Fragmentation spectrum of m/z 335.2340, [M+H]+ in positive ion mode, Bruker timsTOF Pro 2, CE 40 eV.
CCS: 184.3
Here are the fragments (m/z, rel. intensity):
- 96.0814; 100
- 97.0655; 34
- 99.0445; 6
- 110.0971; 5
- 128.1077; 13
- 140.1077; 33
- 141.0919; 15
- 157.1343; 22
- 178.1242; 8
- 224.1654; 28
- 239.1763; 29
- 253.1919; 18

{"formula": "C19H30N2O3", "smiles": "C=CCCC(=O)N1CCC2(CC1)CN(C(=O)C1CC1CC)CCO2", "name": "rac-1-{4-[(1R,2R)-2-ethylcyclopropanecarbonyl]-1-oxa-4,9-diazaspiro[5.5]undecan-9-yl}pent-4-en-1-one"}
